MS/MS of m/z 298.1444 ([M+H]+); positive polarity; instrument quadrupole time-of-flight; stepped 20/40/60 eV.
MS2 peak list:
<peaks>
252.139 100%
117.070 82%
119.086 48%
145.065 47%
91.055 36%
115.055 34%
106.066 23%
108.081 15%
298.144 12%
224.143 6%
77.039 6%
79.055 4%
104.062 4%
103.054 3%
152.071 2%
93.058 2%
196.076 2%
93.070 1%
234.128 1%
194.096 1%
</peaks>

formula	C18H19NO3
smiles	Cc1ccc(C)c(CC(=O)Nc2cccc(CC(=O)O)c2)c1
